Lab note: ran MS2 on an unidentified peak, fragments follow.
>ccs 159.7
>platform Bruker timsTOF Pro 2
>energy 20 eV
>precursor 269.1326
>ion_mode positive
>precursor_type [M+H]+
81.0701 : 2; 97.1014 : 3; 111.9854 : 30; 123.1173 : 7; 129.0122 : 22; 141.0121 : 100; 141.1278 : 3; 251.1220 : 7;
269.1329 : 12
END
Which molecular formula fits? C13H20N2O2S
Identify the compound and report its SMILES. CC(C)(C)C1OCCC1CNC(=O)c1cscn1
